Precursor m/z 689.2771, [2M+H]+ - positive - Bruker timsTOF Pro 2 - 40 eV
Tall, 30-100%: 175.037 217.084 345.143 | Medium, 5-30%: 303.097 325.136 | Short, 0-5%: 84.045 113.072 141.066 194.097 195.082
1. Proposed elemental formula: C16H19F3N2O3
2. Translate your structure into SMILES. O=C(NCc1ccc(OC(C)C)cc1C(F)(F)F)C1CCC(=O)N1
3. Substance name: (2R)-5-oxo-N-{[4-(propan-2-yloxy)-2-(trifluoromethyl)phenyl]methyl}pyrrolidine-2-carboxamide
